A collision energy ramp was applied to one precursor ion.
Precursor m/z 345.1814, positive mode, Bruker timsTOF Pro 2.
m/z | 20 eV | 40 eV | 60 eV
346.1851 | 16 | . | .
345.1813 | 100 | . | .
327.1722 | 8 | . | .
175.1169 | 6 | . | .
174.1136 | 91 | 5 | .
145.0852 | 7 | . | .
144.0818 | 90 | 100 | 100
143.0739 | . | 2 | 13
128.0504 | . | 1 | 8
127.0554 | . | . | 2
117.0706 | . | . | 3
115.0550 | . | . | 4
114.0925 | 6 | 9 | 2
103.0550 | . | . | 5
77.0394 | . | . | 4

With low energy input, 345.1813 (C19H25N2O4+) is the prominent product ion; with high energy input, 144.0818 (C10H10N+) is.
ADDUCT	[M+H]+
FRAGMENTS	174.1136 C8H16NO3+, 144.0818 C10H10N+, 143.0739 C10H9N+
FORMULA	C19H24N2O4
SMILES	c1(CC(=O)N(CCC(=O)O)CC2CCCO2)cn(C)c2ccccc12
